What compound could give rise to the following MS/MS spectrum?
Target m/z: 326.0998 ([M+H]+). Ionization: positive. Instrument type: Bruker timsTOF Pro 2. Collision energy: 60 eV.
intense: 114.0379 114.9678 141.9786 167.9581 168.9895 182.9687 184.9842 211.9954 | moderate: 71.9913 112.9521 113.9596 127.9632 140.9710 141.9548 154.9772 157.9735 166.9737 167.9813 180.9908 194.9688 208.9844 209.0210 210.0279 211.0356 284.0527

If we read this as [M+H]+, the neutral should be 326.0998 - 1.0073 = 325.0925 Da.
Of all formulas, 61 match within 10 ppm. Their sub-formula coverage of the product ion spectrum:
C10H16FN3O8 +1.2 ppm, 66%
C14H19N3O2S2 +2.0 ppm, 97%
C10H15F3N5O2P +3.0 ppm, 66%
C9H20ClN7S2 +4.6 ppm, 75%
C11H17F2N3O4S +5.4 ppm, 78%
C14H19N3O2S2 accounts for the largest share of fragment intensity and is selected (+2.0 ppm, RDBE 7).
Main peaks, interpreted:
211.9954 C7H6N3OS2+, loss of C7H14O
184.9842 C6H5N2OS2+, loss of C8H15NO
182.9687 C6H3N2OS2+, loss of C8H17NO
168.9895 C6H5N2S2+, loss of C8H15NO2
167.9813 C6H4N2S2+, loss of C8H16NO2
167.9581 C6H2NOS2+, loss of C8H18N2O
141.9786 C5H4NS2+, loss of C9H16N2O2
Which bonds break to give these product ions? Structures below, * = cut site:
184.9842 *NC(=O)c1cc2sc(*)nc2s1
182.9687 *NC(=O)c1cc2sc(*)nc2s1
167.9581 *C(=O)c1cc2sc(*)nc2s1
141.9786 *c1cc2sc(*)nc2s1
Formula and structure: C14H19N3O2S2; CCC(CO)NC(=O)c1cc2sc(N3CCCC3)nc2s1
